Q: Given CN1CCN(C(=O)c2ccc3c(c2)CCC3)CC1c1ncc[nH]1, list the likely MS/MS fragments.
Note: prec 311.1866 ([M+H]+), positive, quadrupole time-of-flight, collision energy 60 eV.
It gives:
m/z (Th) = 69.045,91.055,115.055,117.070,145.065,213.139
Abund = 0.02,0.23,0.54,0.81,1.00,0.09
assignment = C3H5N2+,C7H7+,C9H7+,C9H9+,C10H9O+,C14H17N2+
CCS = 177.1
